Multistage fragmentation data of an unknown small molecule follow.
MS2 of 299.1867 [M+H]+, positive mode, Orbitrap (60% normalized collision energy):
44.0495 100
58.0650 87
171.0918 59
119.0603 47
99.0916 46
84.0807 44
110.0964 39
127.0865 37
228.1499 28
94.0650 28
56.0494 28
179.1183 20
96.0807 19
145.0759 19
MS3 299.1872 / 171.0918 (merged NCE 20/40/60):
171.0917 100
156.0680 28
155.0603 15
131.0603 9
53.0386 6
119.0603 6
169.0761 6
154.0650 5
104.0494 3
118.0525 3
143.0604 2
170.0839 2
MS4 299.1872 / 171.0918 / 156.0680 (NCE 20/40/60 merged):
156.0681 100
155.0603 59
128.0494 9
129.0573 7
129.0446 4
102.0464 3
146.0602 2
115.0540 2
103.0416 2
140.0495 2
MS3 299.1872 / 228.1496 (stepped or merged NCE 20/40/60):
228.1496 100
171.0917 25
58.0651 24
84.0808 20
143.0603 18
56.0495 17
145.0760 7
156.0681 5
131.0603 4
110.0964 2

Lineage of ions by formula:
C17H23N4O+, minus C6H12N2O gives C11H11N2+, minus CH3 gives C10H8N2+
C17H23N4O+, minus C3H5NO gives C14H18N3+
Molecular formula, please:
C17H22N4O
Give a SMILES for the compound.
CN1CCC(N2CCC(c3c[nH]c4ncccc34)CC2)C1=O
